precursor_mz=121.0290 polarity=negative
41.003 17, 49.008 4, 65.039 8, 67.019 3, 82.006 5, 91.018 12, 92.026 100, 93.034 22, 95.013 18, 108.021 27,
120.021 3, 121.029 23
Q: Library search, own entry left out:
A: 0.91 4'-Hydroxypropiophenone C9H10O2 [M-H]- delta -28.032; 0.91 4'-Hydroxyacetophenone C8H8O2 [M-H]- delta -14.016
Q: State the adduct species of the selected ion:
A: [M-H]-
Q: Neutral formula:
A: C7H6O2
Q: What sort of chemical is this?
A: Organooxygen compounds / Carbonyl compounds
Q: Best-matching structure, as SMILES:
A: O=Cc1ccc(O)cc1
Q: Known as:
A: 4-hydroxybenzaldehyde
Q: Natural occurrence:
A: Gastrodia elata, Vanilla planifolia, Zanthoxylum ailanthoides, Cinnamomum kotoense and others
Q: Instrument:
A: Orbitrap ID-X
Q: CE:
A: NCE 60
